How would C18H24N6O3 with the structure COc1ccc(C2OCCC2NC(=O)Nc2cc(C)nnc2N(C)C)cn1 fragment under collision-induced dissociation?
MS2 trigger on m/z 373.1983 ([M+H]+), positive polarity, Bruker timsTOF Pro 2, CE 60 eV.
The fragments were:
strong (>30%): 153.1138 [C7H13N4+] 138.0902 [C8H12NO+] 110.0716 [C5H8N3+] 93.0449 [C5H5N2+] 179.0932 [C8H11N4O+]
medium (5-30%): 109.0635 151.0980 [C7H11N4+] 137.0823 [C6H9N4+] 95.0606 [C5H7N2+] 82.0527 [C4H6N2+] 136.0509 [C6H6N3O+] 121.0638 125.0953 97.0635 135.0672 [C6H7N4+] 98.0717
CCS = 183.7
